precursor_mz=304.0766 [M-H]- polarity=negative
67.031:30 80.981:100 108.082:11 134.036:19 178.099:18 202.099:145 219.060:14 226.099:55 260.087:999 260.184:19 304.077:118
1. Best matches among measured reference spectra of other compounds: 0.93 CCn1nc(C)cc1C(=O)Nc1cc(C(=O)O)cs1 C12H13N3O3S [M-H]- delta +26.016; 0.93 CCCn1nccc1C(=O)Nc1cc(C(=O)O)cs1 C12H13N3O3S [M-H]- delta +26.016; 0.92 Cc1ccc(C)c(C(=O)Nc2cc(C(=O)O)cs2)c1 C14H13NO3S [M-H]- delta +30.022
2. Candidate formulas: C14H15N3O3S (+1.5 ppm), C8H17F2N3O5S (-6.0 ppm), C9H21FNO5PS (-7.6 ppm); 53 CHNOPSFCl formulas within 10 ppm
3. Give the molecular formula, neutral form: C14H15N3O3S
4. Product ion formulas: 260.087 C13H14N3OS-, 80.981 C4HS-
5. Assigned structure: O=C(O)c1csc(NC(=O)c2ccnn2C2CCCC2)c1
6. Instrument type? Bruker timsTOF Pro 2
7. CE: stepped 20/40/60 eV
8. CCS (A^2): 173.0
